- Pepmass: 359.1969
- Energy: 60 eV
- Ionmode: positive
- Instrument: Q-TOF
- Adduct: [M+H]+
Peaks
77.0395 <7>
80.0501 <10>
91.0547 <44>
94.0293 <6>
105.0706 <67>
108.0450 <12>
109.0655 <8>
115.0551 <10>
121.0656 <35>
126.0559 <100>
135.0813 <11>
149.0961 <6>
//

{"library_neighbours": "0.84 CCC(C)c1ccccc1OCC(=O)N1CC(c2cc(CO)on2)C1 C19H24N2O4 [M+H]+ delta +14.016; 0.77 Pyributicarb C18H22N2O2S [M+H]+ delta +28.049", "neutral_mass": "358.1893", "candidate_formulas": "C20H26N2O4 (+1.0 ppm), C16H30F3O3P (+3.2 ppm), C10H27FN8O3S (-4.1 ppm), C11H31N6O3PS (-5.5 ppm); 53 CHNOPSFCl formulas within 10 ppm", "formula": "C20H26N2O4", "fragments": "126.0559 C6H8NO2+; 105.0706 C8H9+; 91.0547 C7H7+", "rdbe": "9", "groups": "amide; alcohol; benzene ring", "smiles": "Cc1ccc(C(C)C)c(OC(C)C(=O)N2CC(c3cc(CO)on3)C2)c1"}
